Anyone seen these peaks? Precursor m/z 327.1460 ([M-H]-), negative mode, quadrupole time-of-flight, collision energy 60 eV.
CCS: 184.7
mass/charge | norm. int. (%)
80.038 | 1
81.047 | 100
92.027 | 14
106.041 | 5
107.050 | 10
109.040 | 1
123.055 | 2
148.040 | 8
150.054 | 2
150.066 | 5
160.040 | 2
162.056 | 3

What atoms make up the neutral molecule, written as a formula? C17H20N4O3
Structure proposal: COc1cccc(C(=O)N2CCN(C(=O)c3nc[nH]c3C)CC2)c1
